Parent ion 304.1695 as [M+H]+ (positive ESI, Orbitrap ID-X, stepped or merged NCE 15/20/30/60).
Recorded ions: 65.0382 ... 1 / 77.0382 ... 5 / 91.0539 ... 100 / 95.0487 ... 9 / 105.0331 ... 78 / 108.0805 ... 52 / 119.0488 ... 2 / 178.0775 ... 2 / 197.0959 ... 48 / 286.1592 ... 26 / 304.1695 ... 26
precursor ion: C21H22NO+
fragments: 286.1592 C21H20N+, 197.0959 C14H13O+, 108.0805 C7H10N+, 105.0331 C7H5O+, 91.0539 C7H7+, 77.0382 C6H5+
formula: C21H21NO
smiles: OC(c1ccccc1)C(NCc1ccccc1)c1ccccc1
